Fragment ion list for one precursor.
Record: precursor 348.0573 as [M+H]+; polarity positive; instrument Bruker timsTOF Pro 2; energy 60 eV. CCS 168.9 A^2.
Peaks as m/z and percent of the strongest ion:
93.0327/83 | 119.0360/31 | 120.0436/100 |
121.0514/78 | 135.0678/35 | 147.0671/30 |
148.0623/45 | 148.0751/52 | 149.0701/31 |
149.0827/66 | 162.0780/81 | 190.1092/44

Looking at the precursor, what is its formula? C13H15BrN7+. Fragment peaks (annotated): 162.0780 C7H8N5+, 149.0827 C7H9N4+, 148.0751 C7H8N4+, 121.0514 C5H5N4+, 120.0436 C5H4N4+. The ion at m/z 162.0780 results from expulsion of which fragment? C6H7BrN2. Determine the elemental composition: C13H14BrN7. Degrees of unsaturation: 10. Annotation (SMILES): CCn1cnc2c(N(C)Cc3ncc(Br)cn3)ncnc21.
